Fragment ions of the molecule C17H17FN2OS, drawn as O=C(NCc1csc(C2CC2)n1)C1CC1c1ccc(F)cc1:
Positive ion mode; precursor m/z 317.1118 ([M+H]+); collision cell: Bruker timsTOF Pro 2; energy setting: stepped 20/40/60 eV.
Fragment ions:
#Peak m/z	Intensity	assignment
109.0455	14	C7H6F+
115.0550	28
135.0613	33	C9H8F+
138.0380	100
145.0456	68	C10H6F+
155.0645	24
163.0562	37	C10H8FO+
317.1122	61	C17H18FN2OS+
